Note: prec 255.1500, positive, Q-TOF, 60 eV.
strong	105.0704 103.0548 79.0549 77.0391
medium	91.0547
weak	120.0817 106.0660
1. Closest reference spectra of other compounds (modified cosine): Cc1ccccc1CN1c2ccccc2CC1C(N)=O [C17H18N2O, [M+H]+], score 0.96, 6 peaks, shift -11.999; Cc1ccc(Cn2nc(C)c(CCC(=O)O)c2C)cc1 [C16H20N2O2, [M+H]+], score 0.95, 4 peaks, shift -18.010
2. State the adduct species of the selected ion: [M+H]+
3. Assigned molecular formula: C16H18N2O
4. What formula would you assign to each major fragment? 105.0704 C8H9+; 103.0548 C8H7+; 91.0547 C7H7+; 79.0549 C6H7+; 77.0391 C6H5+
5. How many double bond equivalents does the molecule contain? 9
6. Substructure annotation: amide; aniline nitrogen; benzene ring
7. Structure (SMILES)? Cc1cccc(CNc2ccc(C(N)=O)c(C)c2)c1
